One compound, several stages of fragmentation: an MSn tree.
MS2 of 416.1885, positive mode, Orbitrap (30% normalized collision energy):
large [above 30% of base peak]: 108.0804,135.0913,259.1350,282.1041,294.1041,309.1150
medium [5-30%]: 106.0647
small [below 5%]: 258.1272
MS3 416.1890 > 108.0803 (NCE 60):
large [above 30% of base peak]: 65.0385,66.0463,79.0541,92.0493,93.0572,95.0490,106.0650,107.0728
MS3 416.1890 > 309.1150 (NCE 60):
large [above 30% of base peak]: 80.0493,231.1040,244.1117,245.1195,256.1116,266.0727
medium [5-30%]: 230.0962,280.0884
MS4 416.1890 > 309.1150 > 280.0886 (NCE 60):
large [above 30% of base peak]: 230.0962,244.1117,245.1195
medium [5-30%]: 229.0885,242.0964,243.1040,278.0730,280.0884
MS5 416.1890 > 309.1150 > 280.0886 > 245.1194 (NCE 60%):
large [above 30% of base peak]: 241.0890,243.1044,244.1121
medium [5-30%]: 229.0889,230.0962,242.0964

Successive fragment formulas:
C26H27ClN3+ -(C19H17ClN2)-> C7H10N+
C26H27ClN3+ -(C7H9N)-> C19H18ClN2+ -(CH3N)-> C18H15ClN+ -(Cl)-> C18H15N+
Adduct	[M+H]+
Formula	C26H26ClN3
Class	Organoheterocyclic compounds > Benzocycloheptapyridines
Smiles	Cc1cncc(CN2CCC(=C3c4ccc(Cl)cc4CCc4cccnc43)CC2)c1
Name	Rupatadine
